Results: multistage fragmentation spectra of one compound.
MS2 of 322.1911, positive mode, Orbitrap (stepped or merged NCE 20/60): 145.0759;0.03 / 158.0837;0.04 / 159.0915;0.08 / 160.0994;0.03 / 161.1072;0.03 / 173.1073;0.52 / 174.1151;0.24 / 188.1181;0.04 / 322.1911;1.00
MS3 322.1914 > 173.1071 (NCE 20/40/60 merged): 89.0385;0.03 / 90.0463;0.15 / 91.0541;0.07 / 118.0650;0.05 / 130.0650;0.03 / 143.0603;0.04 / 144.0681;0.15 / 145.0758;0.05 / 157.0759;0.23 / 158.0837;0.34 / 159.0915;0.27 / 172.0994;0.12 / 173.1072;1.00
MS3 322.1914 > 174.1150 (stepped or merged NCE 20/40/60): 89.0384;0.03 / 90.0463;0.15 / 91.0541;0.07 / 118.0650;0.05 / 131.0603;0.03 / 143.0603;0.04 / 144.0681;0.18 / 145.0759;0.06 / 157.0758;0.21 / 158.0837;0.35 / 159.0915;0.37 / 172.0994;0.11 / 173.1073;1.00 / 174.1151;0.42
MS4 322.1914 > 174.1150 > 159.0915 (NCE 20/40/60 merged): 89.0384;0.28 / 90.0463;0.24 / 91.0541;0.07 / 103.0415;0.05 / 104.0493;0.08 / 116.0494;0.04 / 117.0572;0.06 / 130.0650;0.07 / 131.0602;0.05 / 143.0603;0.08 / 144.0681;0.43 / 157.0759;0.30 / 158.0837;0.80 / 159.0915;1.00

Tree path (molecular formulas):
C20H24N3O+ -(C9H11NO)-> C11H13N2+
C20H24N3O+ -(C9H10NO)-> C11H14N2+ -(CH3)-> C10H11N2+
{"adduct": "[M+H]+", "formula": "C20H23N3O", "smiles": "CCc1nc2cc(CNC(=O)Cc3ccccc3C)ccc2n1C", "name": "N-[(2-ETHYL-1-METHYL-1H-1,3-BENZODIAZOL-5-YL)METHYL]-2-(2-METHYLPHENYL)ACETAMIDE"}
